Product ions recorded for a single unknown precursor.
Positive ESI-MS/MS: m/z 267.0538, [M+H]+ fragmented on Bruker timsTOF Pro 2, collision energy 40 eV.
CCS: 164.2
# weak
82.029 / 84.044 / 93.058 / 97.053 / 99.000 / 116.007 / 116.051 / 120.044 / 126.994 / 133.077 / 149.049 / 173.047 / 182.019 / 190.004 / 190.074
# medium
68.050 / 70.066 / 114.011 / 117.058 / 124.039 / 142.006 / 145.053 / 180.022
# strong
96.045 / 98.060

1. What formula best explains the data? C12H11ClN2O3
2. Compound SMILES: Cc1nc(C)c(C(=O)Nc2ccc(Cl)cc2O)o1
